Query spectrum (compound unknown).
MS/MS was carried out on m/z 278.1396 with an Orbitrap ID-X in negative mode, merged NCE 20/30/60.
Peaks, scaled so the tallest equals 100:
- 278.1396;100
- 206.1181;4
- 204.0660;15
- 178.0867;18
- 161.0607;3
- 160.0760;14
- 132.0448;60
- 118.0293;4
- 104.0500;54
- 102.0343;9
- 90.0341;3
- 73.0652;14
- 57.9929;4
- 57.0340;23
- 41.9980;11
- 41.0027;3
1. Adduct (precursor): [M-H]-
2. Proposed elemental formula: C15H21NO4
3. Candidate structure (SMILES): CC(C)(C)OC(=O)N(CCC(=O)O)Cc1ccccc1
